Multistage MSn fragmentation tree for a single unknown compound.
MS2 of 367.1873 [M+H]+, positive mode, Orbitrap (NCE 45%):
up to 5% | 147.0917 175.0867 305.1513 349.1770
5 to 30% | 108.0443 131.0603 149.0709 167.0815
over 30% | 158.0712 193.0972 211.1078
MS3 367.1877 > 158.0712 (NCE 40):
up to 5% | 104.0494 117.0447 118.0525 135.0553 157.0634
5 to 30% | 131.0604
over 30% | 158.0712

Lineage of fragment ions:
C19H23N6O2+ -(C10H15N3O2)-> C9H8N3+
1. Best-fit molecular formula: C19H22N6O2
2. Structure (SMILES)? CC1Cc2c(C(=O)NCc3cccnc3-n3ccnc3)nn(C)c2C(C)O1
